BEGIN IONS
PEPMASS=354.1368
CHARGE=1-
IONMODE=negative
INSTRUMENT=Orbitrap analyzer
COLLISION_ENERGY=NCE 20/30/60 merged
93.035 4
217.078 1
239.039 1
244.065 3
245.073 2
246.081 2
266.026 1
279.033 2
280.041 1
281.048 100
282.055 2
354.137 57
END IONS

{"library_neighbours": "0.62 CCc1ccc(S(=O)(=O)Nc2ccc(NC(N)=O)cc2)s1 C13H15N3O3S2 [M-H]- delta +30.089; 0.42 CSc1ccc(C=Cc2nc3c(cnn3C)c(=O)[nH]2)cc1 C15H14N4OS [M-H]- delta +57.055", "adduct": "[M-H]-", "formula": "C20H22ClN3O", "fragments": "281.048 C16H10ClN2O-, 93.035 C6H5O-", "neutral_losses": "C4H11N (diethylamine) to 281.048", "name": "amodiaquine", "smiles": "CCN(CC)Cc1cc(Nc2ccnc3cc(Cl)ccc23)ccc1O"}
